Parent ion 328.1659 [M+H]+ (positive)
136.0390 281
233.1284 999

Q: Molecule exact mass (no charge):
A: 327.1583
Q: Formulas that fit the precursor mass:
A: C18H21N3O3 (+1.0 ppm), C16H23F2N3S (+1.7 ppm), C12H27Cl2N5O (-2.0 ppm), C17H26ClNO3 (-4.6 ppm); 18 CHNOPSFCl formulas within 5 ppm
Q: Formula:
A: C18H21N3O3
Q: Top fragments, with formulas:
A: 233.1284 C13H17N2O2+; 136.0390 C7H6NO2+
Q: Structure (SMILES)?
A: COc1ncccc1C(=O)N1CCCC(COc2ccncc2)C1
Q: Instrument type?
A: Orbitrap ID-X
Q: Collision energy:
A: NCE 20%
